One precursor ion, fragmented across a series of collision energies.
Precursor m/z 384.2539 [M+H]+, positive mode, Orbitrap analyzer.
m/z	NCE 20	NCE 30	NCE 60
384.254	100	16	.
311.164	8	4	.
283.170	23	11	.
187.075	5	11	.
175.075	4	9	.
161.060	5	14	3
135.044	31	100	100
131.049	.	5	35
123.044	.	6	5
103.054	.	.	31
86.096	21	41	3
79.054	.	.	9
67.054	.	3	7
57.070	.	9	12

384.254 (C24H34NO3+) is most intense at low collision energy but is overtaken by 135.044 (C8H7O2+) at high collision energy.
{"fragments": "283.170 C19H23O2+, 187.075 C12H11O2+, 161.060 C10H9O2+, 135.044 C8H7O2+, 131.049 C9H7O+, 103.054 C8H7+, 86.096 C5H12N+, 57.070 C4H9+", "formula": "C24H33NO3", "class": "Organoheterocyclic compounds / Benzodioxoles", "smiles": "C1Oc2ccc(C=CCCCCCCC=CC=CC(=O)NCC(C)C)cc2O1", "name": "guineensine"}
